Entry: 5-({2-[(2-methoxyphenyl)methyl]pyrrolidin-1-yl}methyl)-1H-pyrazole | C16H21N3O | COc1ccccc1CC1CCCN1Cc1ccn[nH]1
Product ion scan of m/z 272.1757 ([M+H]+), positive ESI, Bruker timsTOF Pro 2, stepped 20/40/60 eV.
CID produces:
m/z (Th)	Abund (%)	ion
272.1762	100	C16H22N3O+
81.0452	33	C4H5N2+
91.0546	18	C7H7+
121.0652	17	C8H9O+
192.1385	9	C12H18NO+
110.0716	4	C5H8N3+
175.1108	3	C12H15O+
